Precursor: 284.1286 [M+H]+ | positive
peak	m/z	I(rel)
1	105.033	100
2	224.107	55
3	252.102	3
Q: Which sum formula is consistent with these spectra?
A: C17H17NO3
Q: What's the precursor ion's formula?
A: C17H18NO3+
Q: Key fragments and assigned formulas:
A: 252.102 C16H14NO2+, 224.107 C15H14NO+, 105.033 C7H5O+
Q: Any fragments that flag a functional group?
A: 105.033 = benzoyl
Q: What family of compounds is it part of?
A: Amino acids, peptides, and analogues
Q: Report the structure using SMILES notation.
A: COC(=O)C(Cc1ccccc1)NC(=O)c1ccccc1
Q: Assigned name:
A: N-Benzoyl-L-Phenylalanine Methyl Ester
Q: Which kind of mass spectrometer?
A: Orbitrap ID-X
Q: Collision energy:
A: 20% (normalized)
